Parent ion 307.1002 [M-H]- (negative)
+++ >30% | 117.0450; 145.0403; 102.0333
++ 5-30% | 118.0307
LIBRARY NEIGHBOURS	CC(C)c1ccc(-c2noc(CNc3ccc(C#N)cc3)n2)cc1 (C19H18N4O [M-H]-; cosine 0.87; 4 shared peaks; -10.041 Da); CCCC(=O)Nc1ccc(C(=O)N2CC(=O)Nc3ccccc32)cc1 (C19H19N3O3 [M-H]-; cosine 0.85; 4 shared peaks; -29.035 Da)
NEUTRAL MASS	308.1073
FORMULA	C17H13FN4O
FRAGMENTS	145.0403 C8H5N2O-; 117.0450 C7H5N2-; 102.0333 C7H4N-
RDBE	13
SMILES	Cc1ccc(-c2noc(CNc3ccc(C#N)cc3)n2)cc1F
INSTRUMENT	Bruker timsTOF Pro 2
COLLISION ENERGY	40 eV
CCS	203.2
